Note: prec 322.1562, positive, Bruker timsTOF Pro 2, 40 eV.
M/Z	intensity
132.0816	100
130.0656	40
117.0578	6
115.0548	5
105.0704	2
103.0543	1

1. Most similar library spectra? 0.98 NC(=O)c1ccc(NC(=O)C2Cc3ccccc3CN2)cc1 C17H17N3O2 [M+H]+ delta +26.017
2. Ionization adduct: [M+H]+
3. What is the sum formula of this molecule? C19H19N3O2
4. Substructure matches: amide, lactam, secondary amine, benzene ring
5. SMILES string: O=C1CCc2ccc(NC(=O)C3Cc4ccccc4CN3)cc2N1
